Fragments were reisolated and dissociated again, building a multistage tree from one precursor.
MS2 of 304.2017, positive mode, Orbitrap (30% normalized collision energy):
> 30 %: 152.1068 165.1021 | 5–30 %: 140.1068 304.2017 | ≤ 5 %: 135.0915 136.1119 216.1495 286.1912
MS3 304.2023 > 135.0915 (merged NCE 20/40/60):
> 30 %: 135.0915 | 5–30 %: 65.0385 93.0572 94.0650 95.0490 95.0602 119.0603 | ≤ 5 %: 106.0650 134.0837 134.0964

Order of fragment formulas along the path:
C17H26N3O2+ -(C9H15NO2)-> C8H11N2+
1. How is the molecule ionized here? [M+H]+
2. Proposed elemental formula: C17H25N3O2
3. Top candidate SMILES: Cn1nccc1C1OCCC1CN1CC2CC3CC2C1C3O
